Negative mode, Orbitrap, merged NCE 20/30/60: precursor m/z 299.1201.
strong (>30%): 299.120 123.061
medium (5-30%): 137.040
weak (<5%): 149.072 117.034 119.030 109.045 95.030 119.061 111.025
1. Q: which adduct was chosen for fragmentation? [M-H]-
2. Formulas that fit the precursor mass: C17H17FN2O2 (-0.1 ppm), C9H19ClF2N6O (-1.1 ppm), C12H18ClFN6 (+2.8 ppm), C14H18F2N2O3 (-3.9 ppm); 18 CHNOPSFCl formulas within 5 ppm
3. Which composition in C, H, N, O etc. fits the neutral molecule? C17H17FN2O2
4. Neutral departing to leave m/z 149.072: C9H7FO
5. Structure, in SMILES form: O1CCc2ncc(NC(=O)C(C)c3cccc(F)c3)cc2C1
